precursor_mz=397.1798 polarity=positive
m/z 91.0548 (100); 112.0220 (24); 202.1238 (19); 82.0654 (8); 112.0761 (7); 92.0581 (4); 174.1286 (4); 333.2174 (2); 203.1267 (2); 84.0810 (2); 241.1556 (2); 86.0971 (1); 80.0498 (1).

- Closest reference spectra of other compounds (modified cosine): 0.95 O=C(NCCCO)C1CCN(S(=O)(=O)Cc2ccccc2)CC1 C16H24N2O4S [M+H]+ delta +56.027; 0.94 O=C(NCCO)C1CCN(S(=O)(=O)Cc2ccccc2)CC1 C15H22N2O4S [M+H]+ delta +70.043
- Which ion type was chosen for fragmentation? [M+H]+
- neutral_monoisotopic_mass: 396.1719
- What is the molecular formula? C19H28N2O5S
- Peak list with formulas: 112.0761 C6H10NO+; 112.0220 C5H6NS+; 91.0548 C7H7+; 82.0654 C5H8N+
- Proposed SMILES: O=C(NC(C(=O)O)C(C)CC)C1CCN(S(=O)(=O)Cc2ccccc2)CC1
- Which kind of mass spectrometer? Bruker timsTOF Pro 2
- CE: 40 eV
- CCS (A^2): 190.3
